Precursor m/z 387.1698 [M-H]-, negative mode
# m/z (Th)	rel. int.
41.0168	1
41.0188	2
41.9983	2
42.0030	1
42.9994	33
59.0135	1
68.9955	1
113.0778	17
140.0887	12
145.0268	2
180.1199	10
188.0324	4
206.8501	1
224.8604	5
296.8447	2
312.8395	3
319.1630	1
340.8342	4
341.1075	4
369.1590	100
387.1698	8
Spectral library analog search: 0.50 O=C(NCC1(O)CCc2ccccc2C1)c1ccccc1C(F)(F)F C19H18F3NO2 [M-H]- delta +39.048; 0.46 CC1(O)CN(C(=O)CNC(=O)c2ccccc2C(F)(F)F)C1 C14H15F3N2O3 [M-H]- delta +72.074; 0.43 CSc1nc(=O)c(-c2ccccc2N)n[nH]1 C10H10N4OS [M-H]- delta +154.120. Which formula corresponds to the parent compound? C17H24BF3N2O4. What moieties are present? amide; benzene ring; trifluoromethyl. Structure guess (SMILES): CC(C)CC(NC(=O)C(C)(C)NC(=O)c1ccccc1C(F)(F)F)B(O)O. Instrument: Orbitrap ID-X, MSn scans merged into one pseudo-MS2. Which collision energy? merged NCE 15/20/40/60.
